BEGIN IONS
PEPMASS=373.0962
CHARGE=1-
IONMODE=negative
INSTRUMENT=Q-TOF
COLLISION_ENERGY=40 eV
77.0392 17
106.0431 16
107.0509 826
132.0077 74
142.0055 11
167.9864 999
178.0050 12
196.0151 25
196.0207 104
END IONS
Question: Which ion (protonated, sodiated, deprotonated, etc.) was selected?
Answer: [M-H]-
Question: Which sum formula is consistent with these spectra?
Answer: C19H19ClN2O4
Question: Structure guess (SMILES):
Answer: Cc1ccc(OCCNC(=O)CCn2c(=O)oc3cc(Cl)ccc32)cc1
